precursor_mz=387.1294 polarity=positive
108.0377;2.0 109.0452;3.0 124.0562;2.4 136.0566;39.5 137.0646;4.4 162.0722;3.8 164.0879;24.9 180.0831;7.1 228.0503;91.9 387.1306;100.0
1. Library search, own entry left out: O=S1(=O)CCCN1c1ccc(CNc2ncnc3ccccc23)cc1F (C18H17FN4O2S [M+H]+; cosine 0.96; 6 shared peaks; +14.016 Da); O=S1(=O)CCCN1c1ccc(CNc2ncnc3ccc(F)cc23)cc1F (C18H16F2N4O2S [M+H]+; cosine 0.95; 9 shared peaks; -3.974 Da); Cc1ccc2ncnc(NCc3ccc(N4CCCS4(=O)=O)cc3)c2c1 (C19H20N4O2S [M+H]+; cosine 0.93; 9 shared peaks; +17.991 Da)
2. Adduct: [M+H]+
3. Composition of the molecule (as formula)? C19H19FN4O2S
4. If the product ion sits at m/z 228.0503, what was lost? C9H9N3
5. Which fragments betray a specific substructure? 109.0452 = fluorobenzyl
6. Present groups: aniline nitrogen; sulfonamide; benzene ring; pyrimidine; aryl fluoride
7. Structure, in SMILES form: c1cc(CNc2ncnc3ccc(C)cc23)cc(F)c1N1CCCS1(=O)=O
8. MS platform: Bruker timsTOF Pro 2
9. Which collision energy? stepped 20/40/60 eV
10. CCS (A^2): 193.1
